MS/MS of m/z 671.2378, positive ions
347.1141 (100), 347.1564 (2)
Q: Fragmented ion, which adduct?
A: [2M+Na]+
Q: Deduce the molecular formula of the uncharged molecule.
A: C16H21ClN2O3
Q: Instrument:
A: Bruker timsTOF Pro 2
Q: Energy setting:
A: 20 eV
Q: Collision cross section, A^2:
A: 239.9
